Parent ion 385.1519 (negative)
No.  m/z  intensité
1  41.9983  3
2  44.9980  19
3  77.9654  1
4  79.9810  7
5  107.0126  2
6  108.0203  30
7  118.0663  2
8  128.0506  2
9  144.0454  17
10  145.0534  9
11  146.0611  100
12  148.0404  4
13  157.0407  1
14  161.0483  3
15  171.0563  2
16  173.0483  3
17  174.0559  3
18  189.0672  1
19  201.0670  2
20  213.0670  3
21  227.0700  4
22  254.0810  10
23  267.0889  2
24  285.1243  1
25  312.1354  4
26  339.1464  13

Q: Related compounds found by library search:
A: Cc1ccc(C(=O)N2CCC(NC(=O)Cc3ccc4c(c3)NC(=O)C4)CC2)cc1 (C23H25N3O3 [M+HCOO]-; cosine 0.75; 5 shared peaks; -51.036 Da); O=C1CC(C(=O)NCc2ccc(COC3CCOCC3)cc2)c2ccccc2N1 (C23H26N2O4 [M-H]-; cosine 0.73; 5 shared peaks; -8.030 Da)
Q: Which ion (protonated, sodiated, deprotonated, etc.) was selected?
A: [M+HCOO]-
Q: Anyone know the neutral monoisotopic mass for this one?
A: 340.1535
Q: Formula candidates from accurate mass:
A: C10H22ClFN8O2 (-0.4 ppm), C18H20N4O3 (+0.5 ppm), C13H20F4N4O2 (+4.3 ppm), C17H25ClN2O3 (-4.9 ppm); 26 CHNOPSFCl formulas within 5 ppm
Q: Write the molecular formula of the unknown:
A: C18H20N4O3
Q: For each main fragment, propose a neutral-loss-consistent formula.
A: 339.1464 C18H19N4O3-; 312.1354 C17H18N3O3-; 173.0483 C10H7NO2-; 148.0404 C8H6NO2-; 146.0611 C9H8NO-; 145.0534 C9H7NO-; 144.0454 C9H6NO-; 108.0203 C4H2N3O-
Q: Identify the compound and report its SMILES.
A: n1cc(NC(=O)c2ccc3c(c2)CCC(=O)N3)cn1CC1CCCO1
Q: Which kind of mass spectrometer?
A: Orbitrap ID-X
Q: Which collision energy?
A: 60% (normalized)
